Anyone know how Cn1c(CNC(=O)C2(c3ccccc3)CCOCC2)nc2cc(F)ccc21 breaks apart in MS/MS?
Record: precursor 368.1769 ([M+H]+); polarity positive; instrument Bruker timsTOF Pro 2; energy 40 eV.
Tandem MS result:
strong (>30%): 91.055 [C7H7+] 105.070 [C8H9+] 117.070 [C9H9+] 131.086 143.086 [C11H11+] 161.096 [C11H13O+] 163.067 [C9H8FN2+]
medium (5-30%): 103.055 128.063 133.065 [C9H9O+] 133.102 [C10H13+] 180.093 [C9H11FN3+]
CCS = 185.9
